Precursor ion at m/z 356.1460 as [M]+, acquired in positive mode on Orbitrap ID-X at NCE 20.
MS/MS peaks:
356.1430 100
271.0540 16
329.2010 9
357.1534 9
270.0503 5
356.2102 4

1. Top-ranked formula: C16H19F3N4O2
2. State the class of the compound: Amines
3. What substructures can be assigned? carboxylic acid; piperidine; pyrrolidine; pyrimidine; trifluoromethyl
4. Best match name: Ketohexokinase inhibitor 1
5. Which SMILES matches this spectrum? CC1CCN1c1nc(N2CC3C(CC(=O)O)C3C2)cc(C(F)(F)F)n1
